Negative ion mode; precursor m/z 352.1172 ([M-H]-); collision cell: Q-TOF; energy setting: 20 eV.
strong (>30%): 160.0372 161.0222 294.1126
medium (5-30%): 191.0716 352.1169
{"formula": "C18H18F3NO3", "smiles": "COCc1cccc(CNC(=O)COc2ccc(C(F)(F)F)cc2)c1"}
